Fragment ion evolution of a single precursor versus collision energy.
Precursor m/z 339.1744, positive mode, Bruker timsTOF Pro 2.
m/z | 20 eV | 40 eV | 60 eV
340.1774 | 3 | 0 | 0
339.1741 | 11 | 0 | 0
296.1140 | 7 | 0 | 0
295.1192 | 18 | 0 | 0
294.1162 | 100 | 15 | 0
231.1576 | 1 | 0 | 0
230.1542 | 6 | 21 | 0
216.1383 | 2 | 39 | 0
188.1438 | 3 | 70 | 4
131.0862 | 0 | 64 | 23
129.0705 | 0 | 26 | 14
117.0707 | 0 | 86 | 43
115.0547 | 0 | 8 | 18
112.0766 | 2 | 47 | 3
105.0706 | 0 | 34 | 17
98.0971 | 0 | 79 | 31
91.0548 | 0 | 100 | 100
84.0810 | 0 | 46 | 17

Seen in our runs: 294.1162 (C15H20NO3S+) tops the low-energy scan, 91.0548 (C7H7+) tops the high-energy scan.
ADDUCT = [M+H]+
FORMULA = C17H26N2O3S
SMILES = CN(C)S(=O)(=O)CC(=O)N1CCCCC1CCc1ccccc1
